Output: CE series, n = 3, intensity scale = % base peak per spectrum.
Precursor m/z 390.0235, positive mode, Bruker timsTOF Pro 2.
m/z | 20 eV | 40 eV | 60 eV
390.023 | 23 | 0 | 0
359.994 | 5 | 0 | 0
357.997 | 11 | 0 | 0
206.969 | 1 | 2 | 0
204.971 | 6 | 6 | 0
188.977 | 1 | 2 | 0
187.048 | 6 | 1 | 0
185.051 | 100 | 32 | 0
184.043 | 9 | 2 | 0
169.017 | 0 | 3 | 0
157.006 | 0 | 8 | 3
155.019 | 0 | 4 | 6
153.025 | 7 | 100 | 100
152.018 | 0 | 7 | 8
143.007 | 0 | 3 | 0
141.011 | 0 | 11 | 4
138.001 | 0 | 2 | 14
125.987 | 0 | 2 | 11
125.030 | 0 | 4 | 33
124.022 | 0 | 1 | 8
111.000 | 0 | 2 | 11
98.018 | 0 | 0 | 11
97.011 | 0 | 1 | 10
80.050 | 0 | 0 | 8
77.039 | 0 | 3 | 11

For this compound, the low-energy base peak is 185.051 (C8H11NO2S+) and the high-energy base peak is 153.025 (C7H7NOS+).
Adduct	[M+H]+
Fragments	357.997 C14H13ClNO4S2+, 185.051 C8H11NO2S+, 153.025 C7H7NOS+, 141.011 C7H6ClO+, 138.001 C6H4NOS+, 125.030 C6H7NS+, 111.000 C6H4Cl+, 77.039 C6H5+
Formula	C15H16ClNO5S2
Smiles	COC(=O)c1c(NS(=O)(=O)c2ccc(OC)c(Cl)c2)sc(C)c1C
